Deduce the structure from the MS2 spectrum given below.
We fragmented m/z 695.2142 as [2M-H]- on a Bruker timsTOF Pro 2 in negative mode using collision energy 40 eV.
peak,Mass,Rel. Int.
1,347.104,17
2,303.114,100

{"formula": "C20H16N2O4", "smiles": "O=C(Cc1c[nH]c2ccccc12)NCc1c(C(=O)O)oc2ccccc12", "name": "3-{[2-(1H-indol-3-yl)acetamido]methyl}-1-benzofuran-2-carboxylic acid"}
